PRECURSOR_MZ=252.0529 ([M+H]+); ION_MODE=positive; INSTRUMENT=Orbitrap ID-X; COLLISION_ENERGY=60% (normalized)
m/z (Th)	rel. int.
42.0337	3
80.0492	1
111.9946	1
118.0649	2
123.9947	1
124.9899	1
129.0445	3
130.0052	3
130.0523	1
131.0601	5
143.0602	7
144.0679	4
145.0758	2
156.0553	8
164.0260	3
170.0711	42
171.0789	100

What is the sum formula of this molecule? C11H10ClN3O2
SMILES: Cc1cc(C)n(-c2ccc(Cl)c(C(=O)O)n2)n1
